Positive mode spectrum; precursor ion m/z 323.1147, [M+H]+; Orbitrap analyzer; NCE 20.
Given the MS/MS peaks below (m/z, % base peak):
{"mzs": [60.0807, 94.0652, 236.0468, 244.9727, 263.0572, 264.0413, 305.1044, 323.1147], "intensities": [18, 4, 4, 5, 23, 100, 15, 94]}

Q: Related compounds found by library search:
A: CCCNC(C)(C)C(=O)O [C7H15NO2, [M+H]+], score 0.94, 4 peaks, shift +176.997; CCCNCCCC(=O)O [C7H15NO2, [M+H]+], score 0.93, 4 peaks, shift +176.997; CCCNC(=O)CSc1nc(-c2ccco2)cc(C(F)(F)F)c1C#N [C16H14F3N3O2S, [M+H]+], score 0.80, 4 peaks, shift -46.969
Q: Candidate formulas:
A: C12H17F3N4OS (-0.3 ppm), C11H19ClF4N2O2 (+0.9 ppm), C17H14N4O3 (+2.6 ppm), C16H19ClN2O3 (-3.1 ppm), C11H21F3O5S (+3.9 ppm); 29 CHNOPSFCl formulas within 5 ppm
Q: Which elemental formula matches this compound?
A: C12H17F3N4OS
Q: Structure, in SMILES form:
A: n1c(C(F)(F)F)nsc1N1CCCC(C(=O)NCCC)C1
